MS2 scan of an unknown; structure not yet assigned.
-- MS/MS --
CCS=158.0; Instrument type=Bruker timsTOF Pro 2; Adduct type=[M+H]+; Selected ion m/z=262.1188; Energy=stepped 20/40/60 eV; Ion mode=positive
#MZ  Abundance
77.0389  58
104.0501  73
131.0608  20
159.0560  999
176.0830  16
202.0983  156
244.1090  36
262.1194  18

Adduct [M+H]+ -> M = 262.1188 - 1.0073 = 261.1115 Da
formula_candidates=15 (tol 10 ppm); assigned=C13H15N3O3; error=+0.7 ppm; rdbe=8
Key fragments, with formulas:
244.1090 C13H14N3O2+, loss of water (H2O)
202.0983 C11H12N3O+, loss of acetic acid (C2H4O2)
159.0560 C9H7N2O+, loss of C4H9NO2
77.0389 C6H5+, loss of C7H11N3O3; phenyl
Compound: C(C(=O)O)C(C)NC(=O)c1nn(C)c2ccccc12; Formula: C13H15N3O3
